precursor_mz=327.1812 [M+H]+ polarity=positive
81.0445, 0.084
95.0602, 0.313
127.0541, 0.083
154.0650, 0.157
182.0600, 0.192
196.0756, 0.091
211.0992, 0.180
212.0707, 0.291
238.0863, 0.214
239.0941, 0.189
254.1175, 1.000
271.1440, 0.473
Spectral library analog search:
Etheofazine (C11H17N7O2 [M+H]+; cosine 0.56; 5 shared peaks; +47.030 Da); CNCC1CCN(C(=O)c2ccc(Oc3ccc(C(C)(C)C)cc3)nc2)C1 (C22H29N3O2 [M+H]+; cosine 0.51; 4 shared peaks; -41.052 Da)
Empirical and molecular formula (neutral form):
C18H22N4O2
Identify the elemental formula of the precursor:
C18H23N4O2+
Top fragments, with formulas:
154.0650 C11H8N+, 127.0541 C10H7+, 95.0602 C5H7N2+
Best-matching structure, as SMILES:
CNc1nc(C)cc(C(=O)N2CCCCc3c(OC)cccc32)n1
Instrument:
Orbitrap ID-X, MSn scans merged into one pseudo-MS2
Collision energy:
NCE 20/40/45/60 merged
